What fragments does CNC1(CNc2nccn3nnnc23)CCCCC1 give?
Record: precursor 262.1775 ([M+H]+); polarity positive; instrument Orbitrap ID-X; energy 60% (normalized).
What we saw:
STRONG (30-100%) | 112.113 [C7H14N+]
MEDIUM (5-30%) | 44.050 [C2H6N+], 55.054 [C4H7+], 67.054 [C5H7+], 70.065 [C4H8N+], 81.070 [C6H9+], 82.040, 84.056, 93.070 [C7H9+], 94.040, 95.086 [C7H11+], 109.051
